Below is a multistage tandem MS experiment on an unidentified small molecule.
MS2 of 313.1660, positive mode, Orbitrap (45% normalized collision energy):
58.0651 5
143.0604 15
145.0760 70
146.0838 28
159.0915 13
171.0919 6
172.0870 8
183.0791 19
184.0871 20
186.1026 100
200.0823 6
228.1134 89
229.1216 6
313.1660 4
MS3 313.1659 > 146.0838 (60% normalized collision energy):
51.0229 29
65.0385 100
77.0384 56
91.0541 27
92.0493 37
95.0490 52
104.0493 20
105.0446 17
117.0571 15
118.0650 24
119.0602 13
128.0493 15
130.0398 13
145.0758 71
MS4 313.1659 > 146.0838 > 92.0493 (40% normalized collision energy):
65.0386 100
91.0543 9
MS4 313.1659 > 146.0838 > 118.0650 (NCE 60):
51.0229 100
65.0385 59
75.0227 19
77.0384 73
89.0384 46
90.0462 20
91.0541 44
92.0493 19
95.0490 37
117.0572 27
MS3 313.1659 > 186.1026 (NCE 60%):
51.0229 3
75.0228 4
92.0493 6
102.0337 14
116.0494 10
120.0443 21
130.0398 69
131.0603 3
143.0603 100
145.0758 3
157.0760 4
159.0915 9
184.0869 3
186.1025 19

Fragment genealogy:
C17H21N4O2+ -(C6H9NO2)-> C11H12N3+
1. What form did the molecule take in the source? [M+H]+
2. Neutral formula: C17H20N4O2
3. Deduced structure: C1C(C(=O)NC2CC2)OCCN1c1nc2ccccc2nc1C
